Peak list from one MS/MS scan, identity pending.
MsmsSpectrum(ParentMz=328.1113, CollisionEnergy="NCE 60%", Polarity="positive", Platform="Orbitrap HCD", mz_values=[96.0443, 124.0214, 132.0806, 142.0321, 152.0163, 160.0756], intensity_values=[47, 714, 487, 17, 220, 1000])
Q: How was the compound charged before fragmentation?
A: [M+H]+
Q: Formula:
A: C17H17N3O2S
Q: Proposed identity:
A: N-[(2-oxo-1,2,3,4-tetrahydroquinolin-6-yl)methyl]-2-(pyridin-2-ylsulfanyl)acetamide
Q: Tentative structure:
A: O=C(CSc1ccccn1)NCc1ccc2c(c1)CCC(=O)N2
